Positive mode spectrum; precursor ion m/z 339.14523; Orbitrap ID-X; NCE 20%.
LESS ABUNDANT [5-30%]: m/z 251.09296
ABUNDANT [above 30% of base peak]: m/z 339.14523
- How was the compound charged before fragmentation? [M+H]+
- Suggest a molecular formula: C18H18N4O3
- Deduced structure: c1ccccc1-n1nc(C)c2cc(NC(=O)C3(O)CCOC3)cnc21
